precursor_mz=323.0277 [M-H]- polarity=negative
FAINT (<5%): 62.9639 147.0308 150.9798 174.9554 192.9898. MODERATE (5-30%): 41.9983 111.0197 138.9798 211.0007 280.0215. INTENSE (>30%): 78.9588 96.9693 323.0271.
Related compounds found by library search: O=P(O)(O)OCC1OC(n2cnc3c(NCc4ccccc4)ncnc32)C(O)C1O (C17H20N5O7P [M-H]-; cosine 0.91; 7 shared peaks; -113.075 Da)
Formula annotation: C9H13N2O9P
So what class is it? Nucleosides, nucleotides, and analogues > Pyrimidine nucleotides > Pyrimidine ribonucleotides
Predicted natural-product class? Carbohydrates; Nucleosides
Which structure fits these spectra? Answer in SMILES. O=c1ccn(C2OC(COP(=O)(O)O)C(O)C2O)c(=O)[nH]1
What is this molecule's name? Uridine 5'-monophosphate
MS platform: Orbitrap ID-X, MSn scans merged into one pseudo-MS2
CE: merged NCE 20/30/40/60
